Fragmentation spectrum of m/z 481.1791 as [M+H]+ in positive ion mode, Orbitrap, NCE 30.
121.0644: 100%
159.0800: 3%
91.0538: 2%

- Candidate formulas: C26H28N2O5S (-0.1 ppm), C16H33ClN2O12 (-0.8 ppm), C25H26FN4O3P (-1.7 ppm), C13H33ClN8O5S2 (+3.0 ppm), C11H26F6N8O4S (+3.4 ppm); 162 CHNOPSFCl formulas within 5 ppm
- Proposed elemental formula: C26H28N2O5S
- Identify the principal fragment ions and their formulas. 159.0800 C11H11O+, 121.0644 C8H9O+
- Assigned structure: COc1cccc(CN(C(=O)c2cc(-c3ccc4c(c3)CCCC4)on2)C2CCS(=O)(=O)C2)c1
